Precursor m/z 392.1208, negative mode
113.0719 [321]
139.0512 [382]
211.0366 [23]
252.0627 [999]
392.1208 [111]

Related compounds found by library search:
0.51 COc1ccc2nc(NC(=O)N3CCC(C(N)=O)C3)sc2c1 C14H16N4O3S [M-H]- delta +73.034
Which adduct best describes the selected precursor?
[M-H]-
Neutral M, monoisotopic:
393.1293
Formulas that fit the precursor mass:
C12H24FNO12 (-0.5 ppm), C9H22ClF2N9O2S (+1.8 ppm), C17H26ClFNO4P (+2.2 ppm), C17H23N5O2S2 (-3.2 ppm), C12H21ClFN9OS (+4.7 ppm); 71 CHNOPSFCl formulas within 5 ppm
Composition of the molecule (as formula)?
C17H23N5O2S2
Substructure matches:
amide; urea; pyrrolidine; thiazole
Can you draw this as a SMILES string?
Cc1nc(NC(=O)N2CCCC2C(N)=O)sc1-c1csc(C(C)(C)C)n1
Proposed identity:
A66
MS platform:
Orbitrap ID-X
CE:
30% (normalized)
